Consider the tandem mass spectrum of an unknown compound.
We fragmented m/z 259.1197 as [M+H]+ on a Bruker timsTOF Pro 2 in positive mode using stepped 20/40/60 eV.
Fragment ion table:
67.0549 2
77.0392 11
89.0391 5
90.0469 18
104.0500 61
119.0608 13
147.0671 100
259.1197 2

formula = C13H14N4O2
smiles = O=C(O)C1(n2nnc(-c3ccccc3)n2)CCCC1
name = 1-(5-phenyl-2H-1,2,3,4-tetrazol-2-yl)cyclopentane-1-carboxylic acid
